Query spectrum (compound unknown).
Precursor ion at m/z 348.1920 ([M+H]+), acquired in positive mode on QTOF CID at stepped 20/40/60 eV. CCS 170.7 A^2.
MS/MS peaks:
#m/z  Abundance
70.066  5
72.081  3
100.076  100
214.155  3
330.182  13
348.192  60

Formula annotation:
C18H25N3O4
Inferred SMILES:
O=C(Cc1ccccc1O)N1CCN(C(=O)CN2CCOCC2)CC1
